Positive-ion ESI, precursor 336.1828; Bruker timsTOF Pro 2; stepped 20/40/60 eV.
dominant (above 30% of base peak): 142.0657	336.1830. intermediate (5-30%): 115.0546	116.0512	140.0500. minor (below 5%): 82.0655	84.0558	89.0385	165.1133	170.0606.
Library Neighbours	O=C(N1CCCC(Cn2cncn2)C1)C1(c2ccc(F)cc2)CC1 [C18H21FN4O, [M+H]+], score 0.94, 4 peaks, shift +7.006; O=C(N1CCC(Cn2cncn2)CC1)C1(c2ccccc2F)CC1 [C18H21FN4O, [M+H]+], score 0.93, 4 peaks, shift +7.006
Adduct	[M+H]+
Formula	C19H21N5O
Fragments	142.0657 C10H8N+; 140.0500 C10H6N+
Smiles	Cc1cc(C(=O)N2CCC(c3nncn3C)CC2)nc2ccccc12
